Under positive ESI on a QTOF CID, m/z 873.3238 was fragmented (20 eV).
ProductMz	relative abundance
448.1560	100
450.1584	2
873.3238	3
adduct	[2M+Na]+
formula	C24H27NO4S
precursor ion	C48H54N2NaO8S2+
